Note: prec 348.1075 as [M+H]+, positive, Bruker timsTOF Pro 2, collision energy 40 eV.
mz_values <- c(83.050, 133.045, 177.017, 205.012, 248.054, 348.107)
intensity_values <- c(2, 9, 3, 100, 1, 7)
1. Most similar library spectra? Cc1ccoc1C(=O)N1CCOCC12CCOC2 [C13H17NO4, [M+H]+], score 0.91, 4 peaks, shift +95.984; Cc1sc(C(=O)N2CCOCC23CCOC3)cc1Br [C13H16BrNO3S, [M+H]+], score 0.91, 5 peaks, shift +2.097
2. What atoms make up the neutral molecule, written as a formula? C18H18FNO3S
3. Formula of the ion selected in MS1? C18H19FNO3S+
4. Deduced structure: O=C(c1ccc(-c2ccc(F)cc2)s1)N1CCOCC12CCOC2
5. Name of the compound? 6-[5-(4-fluorophenyl)thiophene-2-carbonyl]-2,9-dioxa-6-azaspiro[4.5]decane
